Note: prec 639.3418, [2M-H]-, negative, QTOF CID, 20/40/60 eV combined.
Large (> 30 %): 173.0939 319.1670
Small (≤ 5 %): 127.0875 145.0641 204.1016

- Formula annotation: C17H24N2O4
- Exercise: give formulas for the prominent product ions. 319.1670 C17H23N2O4-; 173.0939 C7H13N2O3-
- Which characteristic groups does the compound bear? carboxylic acid; amide; alcohol; tertiary amine; benzene ring; pyrrolidine
- Enter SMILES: Cc1ccc(C)c(CC(=O)N2CC(O)C(N(C)CC(=O)O)C2)c1
